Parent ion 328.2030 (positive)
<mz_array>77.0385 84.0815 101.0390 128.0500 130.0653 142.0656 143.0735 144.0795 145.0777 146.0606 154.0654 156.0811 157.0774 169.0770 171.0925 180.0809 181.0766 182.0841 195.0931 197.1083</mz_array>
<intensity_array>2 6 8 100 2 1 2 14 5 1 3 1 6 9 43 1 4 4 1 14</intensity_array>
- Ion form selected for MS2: [M+H]+
- Chemical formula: C19H25N3O2
- Please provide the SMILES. N1(C(CC)C(=O)OCC)CCN(c2ccc3ccccc3n2)CC1
- Structure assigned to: ethyl 2-[4-(quinolin-2-yl)piperazin-1-yl]butanoate
- MS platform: Bruker timsTOF Pro 2
- Energy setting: 60 eV
- CCS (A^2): 183.8
